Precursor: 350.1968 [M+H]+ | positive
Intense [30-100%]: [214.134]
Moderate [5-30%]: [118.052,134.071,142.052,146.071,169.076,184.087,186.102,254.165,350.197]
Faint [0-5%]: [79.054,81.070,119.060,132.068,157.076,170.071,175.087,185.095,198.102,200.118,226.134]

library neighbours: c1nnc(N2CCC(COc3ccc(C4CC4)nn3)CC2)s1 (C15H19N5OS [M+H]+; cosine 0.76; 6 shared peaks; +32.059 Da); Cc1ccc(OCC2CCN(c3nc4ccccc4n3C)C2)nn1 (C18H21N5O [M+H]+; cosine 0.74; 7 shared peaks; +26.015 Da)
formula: C20H23N5O
precursor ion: C20H24N5O+
smiles: c1ccc2[nH]c(N3CCC(COc4ccc(C5CC5)nn4)CC3)nc2c1
instrument: Orbitrap ID-X, MSn scans merged into one pseudo-MS2
collision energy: merged NCE 20/30/40/60
